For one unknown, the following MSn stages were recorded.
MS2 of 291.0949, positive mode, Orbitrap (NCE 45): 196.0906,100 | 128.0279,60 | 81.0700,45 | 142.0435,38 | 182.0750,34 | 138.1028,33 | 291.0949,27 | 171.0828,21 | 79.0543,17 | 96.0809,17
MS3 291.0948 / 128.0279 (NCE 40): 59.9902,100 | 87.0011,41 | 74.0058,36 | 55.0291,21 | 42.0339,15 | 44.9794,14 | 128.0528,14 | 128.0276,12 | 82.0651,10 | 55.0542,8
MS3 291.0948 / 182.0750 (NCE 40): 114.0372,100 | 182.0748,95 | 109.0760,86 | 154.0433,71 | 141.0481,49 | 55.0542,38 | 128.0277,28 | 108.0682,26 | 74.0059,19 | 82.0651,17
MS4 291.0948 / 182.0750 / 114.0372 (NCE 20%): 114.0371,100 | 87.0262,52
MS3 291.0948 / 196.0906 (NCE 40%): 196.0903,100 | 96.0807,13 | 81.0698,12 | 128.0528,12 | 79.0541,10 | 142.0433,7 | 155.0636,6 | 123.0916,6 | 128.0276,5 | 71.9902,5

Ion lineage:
C10H19N4O2S2+, minus C6H13NO2S gives C4H6N3S+
C10H19N4O2S2+, minus C2H7NO2S gives C8H12N3S+, minus C3H4N2 gives C5H8NS+
C10H19N4O2S2+, minus CH5NO2S gives C9H14N3S+
Which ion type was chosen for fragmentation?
[M+H]+
Molecular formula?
C10H18N4O2S2
Annotated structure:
Cc1nsc(N2CCCCC2CNS(C)(=O)=O)n1
